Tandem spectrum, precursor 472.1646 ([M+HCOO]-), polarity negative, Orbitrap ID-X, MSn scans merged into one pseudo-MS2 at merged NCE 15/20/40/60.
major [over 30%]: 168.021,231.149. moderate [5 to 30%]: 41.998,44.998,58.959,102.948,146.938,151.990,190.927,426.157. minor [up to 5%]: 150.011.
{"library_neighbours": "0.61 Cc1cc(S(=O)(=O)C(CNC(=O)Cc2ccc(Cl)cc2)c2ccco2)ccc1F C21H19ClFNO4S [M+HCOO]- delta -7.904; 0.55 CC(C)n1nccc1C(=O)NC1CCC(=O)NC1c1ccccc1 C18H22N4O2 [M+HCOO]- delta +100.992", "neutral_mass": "427.1663", "formula": "C23H26ClN3O3", "fragments": "426.157 C23H25ClN3O3-, 231.149 C14H19N2O-, 168.021 C8H7ClNO-, 151.990 C7H3ClNO-, 41.998 CNO-", "diagnostic_ions": "41.998 = cyanate", "smiles": "CC(NC(=O)C1CCN(C(=O)N2CCOc3ccc(Cl)cc32)CC1)c1ccccc1", "name": "1-(6-CHLORO-3,4-DIHYDRO-2H-1,4-BENZOXAZINE-4-CARBONYL)-N-(1-PHENYLETHYL)PIPERIDINE-4-CARBOXAMIDE"}
